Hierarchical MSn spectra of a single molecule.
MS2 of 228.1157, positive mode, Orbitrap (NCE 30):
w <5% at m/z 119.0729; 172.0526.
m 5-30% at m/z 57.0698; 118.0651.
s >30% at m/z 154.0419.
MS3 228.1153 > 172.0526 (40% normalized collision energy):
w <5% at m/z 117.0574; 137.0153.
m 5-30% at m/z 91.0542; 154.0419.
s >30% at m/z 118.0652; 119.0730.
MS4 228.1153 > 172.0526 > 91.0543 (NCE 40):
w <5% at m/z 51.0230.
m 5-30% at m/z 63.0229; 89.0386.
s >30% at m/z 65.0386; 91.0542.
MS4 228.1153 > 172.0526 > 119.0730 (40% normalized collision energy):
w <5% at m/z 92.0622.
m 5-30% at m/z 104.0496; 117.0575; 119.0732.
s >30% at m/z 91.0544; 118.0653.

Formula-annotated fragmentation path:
C12H19ClNO+ -(C4H8)-> C8H11ClNO+ -(CH4ClNO)-> C7H7+
C12H19ClNO+ -(C4H8)-> C8H11ClNO+ -(ClH2O)-> C8H9N+
What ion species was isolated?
[M+H]+
Predicted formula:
C12H18ClNO
What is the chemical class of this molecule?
Halobenzenes
In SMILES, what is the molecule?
CC(C)(C)NCC(O)c1ccccc1Cl
